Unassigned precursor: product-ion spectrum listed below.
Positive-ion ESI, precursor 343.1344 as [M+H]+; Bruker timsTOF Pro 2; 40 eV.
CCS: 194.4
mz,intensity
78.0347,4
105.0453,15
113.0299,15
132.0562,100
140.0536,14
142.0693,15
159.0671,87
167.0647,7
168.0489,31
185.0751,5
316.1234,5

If [M+H]+ is correct, the neutral compound is 343.1344 - 1.0073 = 342.1271 Da.
72 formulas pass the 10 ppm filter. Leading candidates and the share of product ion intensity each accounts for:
C13H19FN6O2S -0.9 ppm, 97%
C14H23N4O2PS -2.4 ppm, 98%
C16H18N6OS +2.5 ppm, 97%
Coverage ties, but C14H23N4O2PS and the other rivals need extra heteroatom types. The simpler C16H18N6OS is right (+2.5 ppm; RDBE 11).
Annotated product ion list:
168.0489 C8H10NOS+, loss of C8H9N5
159.0671 C8H7N4+, loss of C8H12N2OS
142.0693 C7H12NS+, loss of C9H7N5O
113.0299 C5H7NS+, loss of C11H12N5O
105.0453 C6H5N2+, loss of C10H14N4OS
These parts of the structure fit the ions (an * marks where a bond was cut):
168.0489 *C(=O)c1sc(CCC)nc1C
159.0671 *Cc1ccc(-n2cncn2)nc1
142.0693 *c1sc(CCC)nc1C
113.0299 *Cc1nc(C)c(*)s1
Best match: CCCc1nc(C)c(C(=O)NCc2ccc(-n3cncn3)nc2)s1 [C16H18N6OS]
